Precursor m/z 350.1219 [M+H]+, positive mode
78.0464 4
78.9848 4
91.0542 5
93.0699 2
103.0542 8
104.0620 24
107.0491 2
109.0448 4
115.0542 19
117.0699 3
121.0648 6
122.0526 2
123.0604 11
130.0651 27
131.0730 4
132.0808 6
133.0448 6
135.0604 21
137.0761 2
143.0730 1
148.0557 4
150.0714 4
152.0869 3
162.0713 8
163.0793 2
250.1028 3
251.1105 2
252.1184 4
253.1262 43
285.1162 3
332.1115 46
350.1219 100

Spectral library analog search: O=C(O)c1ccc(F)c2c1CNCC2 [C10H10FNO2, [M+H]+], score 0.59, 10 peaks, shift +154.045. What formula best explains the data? C18H20FNO3S. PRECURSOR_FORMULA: C18H21FNO3S+. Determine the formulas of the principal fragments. 332.1115 C18H19FNO2S+, 135.0604 C9H8F+, 130.0651 C9H8N+, 115.0542 C9H7+, 104.0620 C8H8+. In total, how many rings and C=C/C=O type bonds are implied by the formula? 9. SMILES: CS(=O)(=O)c1ccc(C(O)CN2CCc3ccc(F)cc3C2)cc1. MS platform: Orbitrap ID-X. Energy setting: stepped or merged NCE 15/20/60.
